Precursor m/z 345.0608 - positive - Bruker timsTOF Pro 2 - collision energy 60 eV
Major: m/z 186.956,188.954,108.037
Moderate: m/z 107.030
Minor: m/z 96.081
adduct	[M+H]+
formula	C14H18BrFN2O2
rdbe	6
smiles	NC(=O)CC1(O)CCCN(Cc2ccc(F)cc2Br)C1
